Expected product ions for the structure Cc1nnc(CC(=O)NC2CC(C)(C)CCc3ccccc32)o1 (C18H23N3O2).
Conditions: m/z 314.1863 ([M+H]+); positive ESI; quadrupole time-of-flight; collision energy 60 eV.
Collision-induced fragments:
-----
91.055 <451>
103.056 <201>
115.055 <653>
116.062 <361>
117.071 <999>
131.086 <99>
142.065 <89>
145.102 <87>
-----
Collision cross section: 242.3
